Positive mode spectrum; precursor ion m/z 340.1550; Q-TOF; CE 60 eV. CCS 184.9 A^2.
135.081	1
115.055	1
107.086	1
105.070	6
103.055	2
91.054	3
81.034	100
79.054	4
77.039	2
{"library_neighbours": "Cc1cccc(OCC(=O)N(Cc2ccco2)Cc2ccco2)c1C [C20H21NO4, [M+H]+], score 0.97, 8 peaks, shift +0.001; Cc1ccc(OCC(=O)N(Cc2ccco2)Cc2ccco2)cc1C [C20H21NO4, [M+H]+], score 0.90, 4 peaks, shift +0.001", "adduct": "[M+H]+", "candidate_formulas": "C13H27ClN3O3P (-0.4 ppm), C20H21NO4 (+2.0 ppm), C18H23F2NOS (+2.6 ppm), C10H20ClF2N9 (-6.2 ppm), C12H23ClF5N3 (-6.9 ppm); 46 CHNOPSFCl formulas within 10 ppm", "formula": "C20H21NO4", "fragments": "105.070 C8H9+, 81.034 C5H5O+, 79.054 C6H7+", "diagnostic_ions": "91.054 = benzyl/tropylium, 77.039 = phenyl", "smiles": "CCc1ccc(OCC(=O)N(Cc2ccco2)Cc2ccco2)cc1"}
